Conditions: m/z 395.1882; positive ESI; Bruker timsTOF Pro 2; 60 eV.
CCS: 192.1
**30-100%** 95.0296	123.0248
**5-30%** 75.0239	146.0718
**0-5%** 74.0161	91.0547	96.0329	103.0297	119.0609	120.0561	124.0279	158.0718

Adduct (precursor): [M+H]+. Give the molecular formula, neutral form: C22H23FN4O2. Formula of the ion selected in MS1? C22H24FN4O2+. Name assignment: rac-6-{[(2R,3S)-2-[1-(2-fluorobenzoyl)piperidin-4-yl]oxolan-3-yl]amino}pyridine-3-carbonitrile. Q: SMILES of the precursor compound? N#Cc1ccc(NC2CCOC2C2CCN(C(=O)c3ccccc3F)CC2)nc1.
